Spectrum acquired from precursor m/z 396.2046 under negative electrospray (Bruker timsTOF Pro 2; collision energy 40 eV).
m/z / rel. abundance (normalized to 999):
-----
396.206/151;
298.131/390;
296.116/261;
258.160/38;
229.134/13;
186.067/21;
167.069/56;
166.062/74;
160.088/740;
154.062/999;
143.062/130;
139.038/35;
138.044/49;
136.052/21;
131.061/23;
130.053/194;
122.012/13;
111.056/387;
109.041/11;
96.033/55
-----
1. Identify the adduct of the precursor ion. [M-H]-
2. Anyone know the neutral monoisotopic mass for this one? 397.2114
3. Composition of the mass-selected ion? C21H26N5O3-
4. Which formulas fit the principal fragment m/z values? 298.131 C15H16N5O2-, 160.088 C9H10N3-, 154.062 C6H8N3O2-
5. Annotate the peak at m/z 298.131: C15H16N5O2-
6. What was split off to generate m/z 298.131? C6H10O
7. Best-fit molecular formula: C21H27N5O3
8. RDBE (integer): 11
9. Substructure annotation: amide; benzene ring; pyrazole
10. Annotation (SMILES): C(Oc1c(C(=O)NCCc2ccc3cn[nH]c3c2)c(C)nn1C)C1CCCCO1
